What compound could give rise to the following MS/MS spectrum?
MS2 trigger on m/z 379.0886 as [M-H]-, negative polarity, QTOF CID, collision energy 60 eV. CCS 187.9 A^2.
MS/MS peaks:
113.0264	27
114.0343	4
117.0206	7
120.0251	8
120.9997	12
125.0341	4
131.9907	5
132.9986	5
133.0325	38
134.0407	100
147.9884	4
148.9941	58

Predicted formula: C16H17FN4O4S
Write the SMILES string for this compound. Cc1noc(C2CN(S(=O)(=O)Cc3ccc(F)cc3C#N)CC(C)O2)n1
